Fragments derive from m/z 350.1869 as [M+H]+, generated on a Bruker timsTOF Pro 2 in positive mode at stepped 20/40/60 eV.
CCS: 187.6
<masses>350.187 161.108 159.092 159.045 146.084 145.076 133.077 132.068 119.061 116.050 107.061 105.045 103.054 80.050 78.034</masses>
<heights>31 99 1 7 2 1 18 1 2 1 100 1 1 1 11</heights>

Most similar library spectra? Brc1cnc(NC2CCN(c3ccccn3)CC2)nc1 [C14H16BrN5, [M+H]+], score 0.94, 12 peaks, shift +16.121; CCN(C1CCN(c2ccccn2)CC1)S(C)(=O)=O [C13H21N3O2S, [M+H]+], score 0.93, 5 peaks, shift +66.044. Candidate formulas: C15H29Cl2N5 (-1.1 ppm), C21H23N3O2 (+1.7 ppm), C26H23N (-9.8 ppm); 41 CHNOPSFCl formulas within 10 ppm. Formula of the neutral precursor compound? C21H23N3O2. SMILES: Cc1c(C(=O)N(C)C2CCN(c3ccccn3)CC2)oc2ccccc12.
